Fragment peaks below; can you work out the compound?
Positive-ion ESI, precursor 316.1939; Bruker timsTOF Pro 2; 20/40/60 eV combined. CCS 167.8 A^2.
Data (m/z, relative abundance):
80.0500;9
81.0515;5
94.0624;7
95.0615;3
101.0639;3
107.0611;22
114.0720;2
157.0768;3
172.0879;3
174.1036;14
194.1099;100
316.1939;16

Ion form [M+H]+; neutral M computed as 316.1939 - 1.0073 = 315.1866.
At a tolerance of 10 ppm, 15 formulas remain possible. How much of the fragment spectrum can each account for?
C14H23F2N5O -1.4 ppm, 85%
C17H22FN5 +2.2 ppm, 93%
C14H26FN5S -8.5 ppm, 82%
We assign C17H22FN5, which fits the MS/MS peaks best (+2.2 ppm; RDBE = 9).
Product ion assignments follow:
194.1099 C10H13FN3+, loss of C7H10N2
174.1036 C10H12N3+, loss of C7H11FN2
107.0611 C6H7N2+, loss of C11H16FN3
80.0500 C5H6N+, loss of C12H17FN4
Fragment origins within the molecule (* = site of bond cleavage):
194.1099 *CC1CC(F)CN1Cc1ncccn1
174.1036 *CC1CC(*)CN1Cc1ncccn1
107.0611 *N(*)Cc1cccnc1
80.0500 *c1cccnc1
On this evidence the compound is {[(2S,4S)-4-fluoro-1-[(pyrimidin-2-yl)methyl]pyrrolidin-2-yl]methyl}(methyl)[(pyridin-3-yl)methyl]amine (C17H22FN5), SMILES CN(Cc1cccnc1)CC1CC(F)CN1Cc1ncccn1.
